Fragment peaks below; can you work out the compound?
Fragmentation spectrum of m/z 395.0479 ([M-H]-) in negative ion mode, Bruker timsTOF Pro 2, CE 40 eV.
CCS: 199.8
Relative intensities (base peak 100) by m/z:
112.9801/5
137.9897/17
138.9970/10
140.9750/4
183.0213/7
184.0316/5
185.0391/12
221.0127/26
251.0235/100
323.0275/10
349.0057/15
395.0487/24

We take [M-H]-, so the intact neutral weighs 395.0479 + 1.0073 = 396.0552 Da.
229 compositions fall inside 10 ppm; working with C17H17ClN2O5S (+1.3 ppm; RDBE 10).
Top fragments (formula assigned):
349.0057 C15H10ClN2O4S-, loss of ethanol (C2H6O)
323.0275 C14H12ClN2O3S-, loss of C3H4O2
185.0391 C7H9N2O2S-, loss of C10H7ClO3
138.9970 C5H3N2OS-, loss of C12H13ClO4
137.9897 C5H2N2OS-, loss of C12H14ClO4
Annotated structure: ethyl 2-[2-(9-chloro-3,4-dihydro-2H-1,5-benzodioxepine-7-amido)-1,3-thiazol-4-yl]acetate (C17H17ClN2O5S), c1c(C(=O)Nc2nc(CC(=O)OCC)cs2)cc(Cl)c2c1OCCCO2
